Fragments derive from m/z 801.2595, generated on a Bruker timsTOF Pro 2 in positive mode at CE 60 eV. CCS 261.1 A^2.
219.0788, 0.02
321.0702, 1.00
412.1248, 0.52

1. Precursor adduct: [2M+Na]+
2. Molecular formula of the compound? C20H18F3N3O2
